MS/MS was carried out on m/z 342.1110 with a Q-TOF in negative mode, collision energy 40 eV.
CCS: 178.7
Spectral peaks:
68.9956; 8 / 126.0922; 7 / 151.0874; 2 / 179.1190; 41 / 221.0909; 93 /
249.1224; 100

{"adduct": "[M-H]-", "neutral_mass": "343.1177", "precursor_ion": "C12H19F3N3O3S-", "fragments": "249.1224 C11H16F3N2O-, 221.0909 C9H12F3N2O-, 179.1190 C10H15N2O-, 126.0922 C7H12NO-, 68.9956 CF3-", "formula": "C12H20F3N3O3S", "smiles": "CNS(=O)(=O)N1CCC(C(=O)NC2(C(F)(F)F)CCC2)CC1"}
